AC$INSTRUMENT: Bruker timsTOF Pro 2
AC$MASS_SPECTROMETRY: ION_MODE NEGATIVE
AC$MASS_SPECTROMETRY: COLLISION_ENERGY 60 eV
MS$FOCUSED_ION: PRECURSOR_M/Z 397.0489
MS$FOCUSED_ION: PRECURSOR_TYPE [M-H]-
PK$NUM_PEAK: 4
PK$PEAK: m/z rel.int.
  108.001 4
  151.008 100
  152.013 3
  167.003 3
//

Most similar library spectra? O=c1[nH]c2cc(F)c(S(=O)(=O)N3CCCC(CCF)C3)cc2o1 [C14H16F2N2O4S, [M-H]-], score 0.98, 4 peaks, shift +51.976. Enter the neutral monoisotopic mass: 398.0560. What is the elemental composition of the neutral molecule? C14H14F4N2O5S. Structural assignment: C1CC(OC)(C(F)(F)F)CCN1S(=O)(=O)c1cc2oc(=O)[nH]c2cc1F.
